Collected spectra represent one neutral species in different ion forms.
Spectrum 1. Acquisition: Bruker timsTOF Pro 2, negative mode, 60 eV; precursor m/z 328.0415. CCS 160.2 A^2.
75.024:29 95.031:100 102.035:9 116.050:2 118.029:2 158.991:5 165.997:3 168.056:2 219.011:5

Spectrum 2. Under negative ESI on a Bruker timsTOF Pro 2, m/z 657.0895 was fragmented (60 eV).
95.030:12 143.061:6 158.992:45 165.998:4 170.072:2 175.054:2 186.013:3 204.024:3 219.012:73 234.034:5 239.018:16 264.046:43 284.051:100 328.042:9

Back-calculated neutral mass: 329.0488 from 328.0415 as [M-H]-, 329.0484 from 657.0895 as [2M-H]-.
Elemental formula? C12H12FN3O5S. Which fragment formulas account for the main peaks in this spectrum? from the [2M-H]- precursor, 284.051 C11H11FN3O3S-, 234.034 C10H8N3O2S-, 158.992 C6H4FO2S-, 95.030 C6H4F-. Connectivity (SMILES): O=C(O)c1ccc(S(=O)(=O)Nc2cnn(CCO)c2)c(F)c1.
